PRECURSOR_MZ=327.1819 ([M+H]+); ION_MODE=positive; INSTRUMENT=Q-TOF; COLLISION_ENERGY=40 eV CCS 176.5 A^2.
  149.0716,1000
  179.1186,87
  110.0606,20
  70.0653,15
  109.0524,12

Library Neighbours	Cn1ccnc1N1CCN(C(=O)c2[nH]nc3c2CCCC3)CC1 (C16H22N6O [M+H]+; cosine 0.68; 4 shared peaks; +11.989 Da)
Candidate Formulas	C18H22N4O2 (+1.1 ppm), C13H23ClN8 (+3.7 ppm), C11H27FN6S2 (+7.2 ppm), C12H27ClN4O4 (+7.8 ppm); 33 CHNOPSFCl formulas within 10 ppm
Formula	C18H22N4O2
Fragments	179.1186 C10H15N2O+, 149.0716 C8H9N2O+
Groups	amide; pyridine; pyrrolidine; pyrazole
Smiles	O=C(c1[nH]nc2c1CCCC2)N1CCC(OCc2ccncc2)C1
Name	3-{3-[(pyridin-4-yl)methoxy]pyrrolidine-1-carbonyl}-4,5,6,7-tetrahydro-2H-indazole
